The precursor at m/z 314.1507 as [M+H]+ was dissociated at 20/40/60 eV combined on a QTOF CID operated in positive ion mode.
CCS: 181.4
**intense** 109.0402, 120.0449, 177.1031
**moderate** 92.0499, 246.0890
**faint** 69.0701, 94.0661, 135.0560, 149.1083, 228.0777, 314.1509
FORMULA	C17H19N3O3
SMILES	Cc1cc(C(=O)Nc2cccc(C(=O)O)c2)nn1C(C)C1CC1
